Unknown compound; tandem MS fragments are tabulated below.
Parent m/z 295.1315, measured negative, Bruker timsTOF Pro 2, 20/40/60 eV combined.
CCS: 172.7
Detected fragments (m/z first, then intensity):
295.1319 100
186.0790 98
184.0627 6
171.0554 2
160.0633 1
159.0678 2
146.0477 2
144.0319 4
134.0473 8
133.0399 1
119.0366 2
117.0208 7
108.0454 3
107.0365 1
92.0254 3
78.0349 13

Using [M-H]-, the arithmetic 295.1315 + 1.0073 gives 296.1388 Da for M.
Accurate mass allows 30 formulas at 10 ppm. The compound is C15H16N6O (+0.7 ppm, 11 rings plus double bonds).
Assigned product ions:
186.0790 C9H8N5-, loss of C6H7NO
184.0627 C9H6N5-, loss of C6H9NO
134.0473 C5H4N5-, loss of C10H11NO; deprotonated adenine
117.0208 C5HN4-, loss of C10H14N2O
78.0349 C5H4N-, loss of C10H11N5O
Explained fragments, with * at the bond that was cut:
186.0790 *C1CCN(c2ncnc3nc[nH]c23)C1
134.0473 *N(*)c1ncnc2nc[nH]c12
117.0208 *c1ncnc2nc[nH]c12
78.0349 *c1ccncc1
Best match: 6-{3-[(pyridin-4-yl)methoxy]pyrrolidin-1-yl}-7H-purine (C15H16N6O), SMILES c1cc(COC2CCN(c3ncnc4nc[nH]c34)C2)ccn1
Configuration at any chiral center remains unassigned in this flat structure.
